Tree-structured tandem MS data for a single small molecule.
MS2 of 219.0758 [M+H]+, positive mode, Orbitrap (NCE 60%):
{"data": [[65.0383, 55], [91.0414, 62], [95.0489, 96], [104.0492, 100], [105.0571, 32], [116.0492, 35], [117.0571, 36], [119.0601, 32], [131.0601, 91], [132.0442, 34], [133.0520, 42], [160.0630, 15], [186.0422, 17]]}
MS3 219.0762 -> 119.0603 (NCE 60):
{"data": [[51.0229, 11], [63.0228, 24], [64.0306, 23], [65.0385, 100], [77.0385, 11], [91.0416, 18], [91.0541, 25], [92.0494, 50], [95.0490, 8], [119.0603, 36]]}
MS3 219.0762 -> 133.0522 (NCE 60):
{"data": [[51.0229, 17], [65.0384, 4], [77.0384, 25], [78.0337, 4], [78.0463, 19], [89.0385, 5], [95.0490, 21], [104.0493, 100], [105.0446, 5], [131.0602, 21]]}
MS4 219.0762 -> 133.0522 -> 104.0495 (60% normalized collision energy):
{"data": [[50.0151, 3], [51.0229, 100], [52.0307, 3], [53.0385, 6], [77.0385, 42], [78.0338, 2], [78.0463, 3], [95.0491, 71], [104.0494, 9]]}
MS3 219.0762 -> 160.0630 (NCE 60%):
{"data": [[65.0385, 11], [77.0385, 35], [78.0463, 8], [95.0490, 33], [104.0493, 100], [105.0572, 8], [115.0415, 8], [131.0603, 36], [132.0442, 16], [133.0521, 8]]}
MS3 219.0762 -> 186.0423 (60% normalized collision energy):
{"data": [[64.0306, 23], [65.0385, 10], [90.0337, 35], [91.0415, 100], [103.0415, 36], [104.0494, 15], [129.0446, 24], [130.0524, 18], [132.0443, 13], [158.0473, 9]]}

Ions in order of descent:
C11H11N2O3+ -(C2H3O2)-> C9H8N2O+
C11H11N2O3+ -(CH5O)-> C10H6N2O2+
Suggest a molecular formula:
C11H10N2O3
Output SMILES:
COc1c(C(=O)O)cnn1-c1ccccc1
